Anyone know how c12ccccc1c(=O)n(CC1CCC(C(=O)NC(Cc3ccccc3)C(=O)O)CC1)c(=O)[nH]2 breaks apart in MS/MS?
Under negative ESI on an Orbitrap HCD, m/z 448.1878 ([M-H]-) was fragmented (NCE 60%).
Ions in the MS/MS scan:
41.9979 ... 0.275 [CNO-], 72.0083 ... 0.050 [C2H2NO2-], 91.0544 ... 0.138 [C7H7-], 116.0371 ... 0.032 [C7H4N2-], 117.0449 ... 0.031 [C7H5N2-], 118.0288 ... 0.135 [C7H4NO-], 145.0395 ... 0.040 [C8H5N2O-], 147.0439 ... 0.202, 160.0265 ... 0.032, 161.0343 ... 1.000 [C8H5N2O2-], 164.0703 ... 0.118 [C9H10NO2-], 174.0420 ... 0.086, 206.0316 ... 0.070, 239.1170 ... 0.026 [C15H15N2O-], 255.1120 ... 0.211 [C15H15N2O2-], 283.1067 ... 0.193 [C16H15N2O3-], 285.1224 ... 0.027 [C16H17N2O3-], 300.1333 ... 0.145 [C16H18N3O3-], 312.1330 ... 0.099 [C17H18N3O3-], 404.1956 ... 0.041 [C24H26N3O3-]
